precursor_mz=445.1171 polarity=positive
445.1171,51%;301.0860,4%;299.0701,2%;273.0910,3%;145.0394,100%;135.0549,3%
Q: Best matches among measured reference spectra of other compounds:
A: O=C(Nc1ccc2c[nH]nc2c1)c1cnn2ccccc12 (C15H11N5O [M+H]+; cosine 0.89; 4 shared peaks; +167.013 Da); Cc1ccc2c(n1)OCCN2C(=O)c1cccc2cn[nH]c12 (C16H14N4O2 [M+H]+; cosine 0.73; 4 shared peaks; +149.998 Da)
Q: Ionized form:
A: [M+H]+
Q: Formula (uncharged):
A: C23H17ClN6O2
Q: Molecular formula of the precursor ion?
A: C23H18ClN6O2+
Q: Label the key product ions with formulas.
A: 301.0860 C15H14ClN4O+; 145.0394 C8H5N2O+
Q: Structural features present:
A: amide, benzene ring, imidazole, pyrazole, pyrimidine, aryl chloride
Q: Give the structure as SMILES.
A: c1(Cl)ccccc1-c1cc2nc3c(c(=O)n2[nH]1)CCN(C(=O)c1ccc2nc[nH]c2c1)C3
Q: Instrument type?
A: Orbitrap ID-X
Q: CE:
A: merged NCE 20/45/60
